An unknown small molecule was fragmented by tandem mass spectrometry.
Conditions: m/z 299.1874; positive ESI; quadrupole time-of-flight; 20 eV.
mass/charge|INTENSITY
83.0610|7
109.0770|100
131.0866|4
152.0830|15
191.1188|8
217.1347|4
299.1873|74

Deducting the [M+H]+ adduct from the precursor gives 299.1874 - 1.0073 = 298.1801 Da.
Got 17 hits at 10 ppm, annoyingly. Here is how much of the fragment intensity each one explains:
C14H23FN4O2 -1.3 ppm, 97%
C17H22N4O +2.6 ppm, 100%
C15H27N2O2P -3.0 ppm, 97%
C10H19FN10 +7.7 ppm, 100%
The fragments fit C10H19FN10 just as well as C17H22N4O, but the true formula is C17H22N4O (+2.6 ppm, RDBE 9).
Taking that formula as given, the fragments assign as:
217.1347 C13H17N2O+, loss of C4H6N2
191.1188 C11H15N2O+, loss of C6H8N2
152.0830 C7H10N3O+, loss of C10H13N
131.0866 C10H11+, loss of C7H12N4O
109.0770 C6H9N2+, loss of C11H14N2O
83.0610 C4H7N2+, loss of C13H16N2O
Each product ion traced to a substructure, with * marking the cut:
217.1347 *C(C)NC(=O)NC1CC(c2ccccc2)C1
191.1188 *NC(=O)NC1CC(c2ccccc2)C1
152.0830 *C(=O)NC(C)c1cnn(C)c1
131.0866 *C1CC(c2ccccc2)C1
Note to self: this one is CC(NC(=O)NC1CC(c2ccccc2)C1)c1cnn(C)c1, C17H22N4O.
